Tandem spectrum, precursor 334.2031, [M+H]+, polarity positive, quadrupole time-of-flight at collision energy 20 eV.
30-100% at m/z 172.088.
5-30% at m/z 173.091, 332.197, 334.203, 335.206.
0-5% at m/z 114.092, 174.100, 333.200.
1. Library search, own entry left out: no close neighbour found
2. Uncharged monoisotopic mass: 333.1953
3. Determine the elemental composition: C20H23N5
4. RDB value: 12
5. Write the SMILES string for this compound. Cn1cc(CN2CC(N)C(c3ccccc3)C2)c(-c2ccncc2)n1
